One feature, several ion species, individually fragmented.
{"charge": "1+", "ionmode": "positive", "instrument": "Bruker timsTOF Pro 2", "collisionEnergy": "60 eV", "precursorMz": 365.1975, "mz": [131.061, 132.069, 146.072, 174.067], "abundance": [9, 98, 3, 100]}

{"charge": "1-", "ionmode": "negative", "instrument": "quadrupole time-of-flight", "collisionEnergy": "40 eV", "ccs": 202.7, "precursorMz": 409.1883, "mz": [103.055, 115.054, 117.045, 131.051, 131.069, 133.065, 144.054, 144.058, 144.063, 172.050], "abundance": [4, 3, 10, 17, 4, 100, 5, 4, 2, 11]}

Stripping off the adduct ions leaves 364.1902 from 365.1975 as [M+H]+; 364.1901 from 409.1883 as [M+HCOO]-.
1. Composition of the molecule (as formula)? C21H24N4O2
2. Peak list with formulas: from the [M+H]+ precursor, 174.067 C9H8N3O+, 132.069 C8H8N2+, 131.061 C8H7N2+
3. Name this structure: N-({imidazo[1,2-a]pyridin-7-yl}methyl)-2-(2-phenylethyl)morpholine-4-carboxamide
4. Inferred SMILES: O=C(NCc1ccn2ccnc2c1)N1CCOC(CCc2ccccc2)C1
